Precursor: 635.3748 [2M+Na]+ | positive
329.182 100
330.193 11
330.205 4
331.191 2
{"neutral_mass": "306.1943", "formula": "C17H26N2O3", "instrument": "Bruker timsTOF Pro 2", "collision_energy": "20/40/60 eV combined"}
